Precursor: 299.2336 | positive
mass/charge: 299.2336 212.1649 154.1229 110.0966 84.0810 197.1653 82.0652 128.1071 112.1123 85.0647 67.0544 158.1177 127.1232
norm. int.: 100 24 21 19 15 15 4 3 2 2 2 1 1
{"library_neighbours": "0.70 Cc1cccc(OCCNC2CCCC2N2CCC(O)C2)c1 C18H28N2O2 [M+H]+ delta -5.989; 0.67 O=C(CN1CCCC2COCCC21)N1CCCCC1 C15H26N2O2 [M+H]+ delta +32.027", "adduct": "[M+H]+", "formula": "C16H30N2O3", "groups": "amide; tertiary amine; piperidine", "smiles": "CC(C)C(=O)NC1CCCN(CCOCC2CCCO2)C1", "instrument": "Bruker timsTOF Pro 2", "collision_energy": "stepped 20/40/60 eV", "ccs": "172.3"}
